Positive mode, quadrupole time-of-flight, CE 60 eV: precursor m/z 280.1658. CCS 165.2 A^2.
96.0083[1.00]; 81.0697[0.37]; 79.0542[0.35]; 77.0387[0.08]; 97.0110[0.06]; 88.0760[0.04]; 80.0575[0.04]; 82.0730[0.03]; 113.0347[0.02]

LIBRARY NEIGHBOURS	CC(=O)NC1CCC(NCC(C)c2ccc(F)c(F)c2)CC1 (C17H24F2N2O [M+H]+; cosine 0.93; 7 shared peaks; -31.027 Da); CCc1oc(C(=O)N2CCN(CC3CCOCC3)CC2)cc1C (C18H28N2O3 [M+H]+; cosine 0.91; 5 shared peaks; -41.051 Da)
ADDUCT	[M+H]+
NEUTRAL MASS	279.1583
FORMULA	C14H21N3O3
PRECURSOR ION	C14H22N3O3+
SMILES	CCCC(=O)NC1(CNC(=O)c2ccon2)CCCC1
